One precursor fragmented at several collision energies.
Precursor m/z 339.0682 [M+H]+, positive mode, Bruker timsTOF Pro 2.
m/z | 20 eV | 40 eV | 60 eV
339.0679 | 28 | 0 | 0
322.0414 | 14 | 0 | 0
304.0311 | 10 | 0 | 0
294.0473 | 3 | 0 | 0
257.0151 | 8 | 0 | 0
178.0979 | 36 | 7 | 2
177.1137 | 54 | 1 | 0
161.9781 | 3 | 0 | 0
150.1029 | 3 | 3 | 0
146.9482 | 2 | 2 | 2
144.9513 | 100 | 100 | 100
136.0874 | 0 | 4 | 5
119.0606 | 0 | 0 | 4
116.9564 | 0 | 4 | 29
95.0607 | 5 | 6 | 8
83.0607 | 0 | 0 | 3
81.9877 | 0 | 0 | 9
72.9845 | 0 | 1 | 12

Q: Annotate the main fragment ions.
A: 322.0414 C14H13ClN3O2S+; 178.0979 C9H12N3O+; 177.1137 C9H13N4+; 144.9513 C5H2ClOS+; 116.9564 C4H2ClS+
Q: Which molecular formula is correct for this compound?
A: C14H15ClN4O2S
Q: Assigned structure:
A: Cn1nccc1C1NC(=O)CCC1NC(=O)c1ccsc1Cl
